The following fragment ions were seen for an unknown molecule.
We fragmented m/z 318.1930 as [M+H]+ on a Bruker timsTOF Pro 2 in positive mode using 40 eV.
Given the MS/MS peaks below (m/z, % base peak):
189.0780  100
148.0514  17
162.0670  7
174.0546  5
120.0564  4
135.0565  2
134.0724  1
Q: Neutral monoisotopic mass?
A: 317.1852
Q: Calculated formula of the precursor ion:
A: C16H24N5O2+
Q: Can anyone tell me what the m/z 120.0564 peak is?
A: C6H6N3+
Q: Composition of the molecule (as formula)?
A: C16H23N5O2
Q: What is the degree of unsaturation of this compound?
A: 8
Q: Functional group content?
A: amide, morpholine, pyrazole
Q: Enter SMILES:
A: Cn1cc(-c2nn(C)cc2C(=O)N2CCOC(C(C)C)C2)cn1
